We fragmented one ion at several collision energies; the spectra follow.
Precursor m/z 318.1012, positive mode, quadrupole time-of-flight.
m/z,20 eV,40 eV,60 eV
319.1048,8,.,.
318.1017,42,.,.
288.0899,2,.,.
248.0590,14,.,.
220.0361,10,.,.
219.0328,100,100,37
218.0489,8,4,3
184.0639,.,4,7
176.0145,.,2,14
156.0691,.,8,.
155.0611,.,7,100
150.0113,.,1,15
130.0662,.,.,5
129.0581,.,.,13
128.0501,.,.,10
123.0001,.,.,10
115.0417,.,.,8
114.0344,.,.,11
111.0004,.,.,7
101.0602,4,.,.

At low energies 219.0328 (C11H8ClN2O+) dominates the spectrum; 155.0611 (C10H7N2+) does so at high energies.
1. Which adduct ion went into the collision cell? [M+H]+
2. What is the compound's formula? C16H16ClN3O2
3. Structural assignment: C(=O)(c1cc(C)n(-c2cccc(Cl)c2)n1)N1CCC12COC2
